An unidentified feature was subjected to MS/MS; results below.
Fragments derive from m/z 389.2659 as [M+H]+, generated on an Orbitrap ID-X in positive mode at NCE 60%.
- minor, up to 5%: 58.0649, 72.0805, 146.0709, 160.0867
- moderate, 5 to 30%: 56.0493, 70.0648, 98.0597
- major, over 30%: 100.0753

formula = C20H32N6O2
smiles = CN1CC(c2ccnc(N)n2)C2(C1)CN(C(=O)C(C)(C)CN1CCOCC1)C2
